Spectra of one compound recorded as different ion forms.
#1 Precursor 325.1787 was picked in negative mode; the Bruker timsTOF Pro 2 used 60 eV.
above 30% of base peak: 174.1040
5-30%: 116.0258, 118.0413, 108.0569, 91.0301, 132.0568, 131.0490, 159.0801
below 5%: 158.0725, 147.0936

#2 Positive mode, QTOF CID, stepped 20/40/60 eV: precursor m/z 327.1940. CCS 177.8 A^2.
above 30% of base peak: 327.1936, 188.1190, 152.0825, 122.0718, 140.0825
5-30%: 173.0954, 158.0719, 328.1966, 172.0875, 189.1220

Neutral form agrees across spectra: 326.1860 from 325.1787 as [M-H]-; 326.1867 from 327.1940 as [M+H]+.
Q: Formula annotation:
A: C17H22N6O
Q: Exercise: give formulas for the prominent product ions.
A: from the [M+H]+ precursor, 188.1190 C11H14N3+, 158.0719 C9H8N3+, 152.0825 C7H10N3O+, 140.0825 C6H10N3O+, 122.0718 C6H8N3+
Q: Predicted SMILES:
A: CC(C)(C)c1ccc(C#N)c(NCC2CCOC2c2ncn[nH]2)n1
